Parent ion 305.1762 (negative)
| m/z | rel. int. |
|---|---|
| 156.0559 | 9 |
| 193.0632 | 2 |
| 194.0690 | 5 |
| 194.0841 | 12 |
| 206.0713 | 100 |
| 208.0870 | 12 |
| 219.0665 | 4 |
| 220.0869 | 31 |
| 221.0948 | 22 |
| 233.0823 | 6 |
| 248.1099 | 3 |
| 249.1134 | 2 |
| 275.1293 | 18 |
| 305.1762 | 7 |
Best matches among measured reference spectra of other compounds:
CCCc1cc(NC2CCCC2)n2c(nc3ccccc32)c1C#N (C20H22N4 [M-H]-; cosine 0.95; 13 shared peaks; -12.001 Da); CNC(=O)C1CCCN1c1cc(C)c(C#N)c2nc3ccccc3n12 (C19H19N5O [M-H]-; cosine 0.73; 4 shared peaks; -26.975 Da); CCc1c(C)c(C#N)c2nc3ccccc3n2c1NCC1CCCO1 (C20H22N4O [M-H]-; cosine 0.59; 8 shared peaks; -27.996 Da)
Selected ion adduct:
[M-H]-
Formula:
C19H22N4
Major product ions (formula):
275.1293 C17H15N4-; 233.0823 C14H9N4-; 221.0948 C14H11N3-; 220.0869 C14H10N3-; 219.0665 C13H7N4-; 208.0870 C13H10N3-; 206.0713 C13H8N3-
Q: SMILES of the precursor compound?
c12ccccc1nc1c(C#N)c(CCC)cc(NC(C)CC)n12
Which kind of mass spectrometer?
Orbitrap ID-X
CE:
60% (normalized)
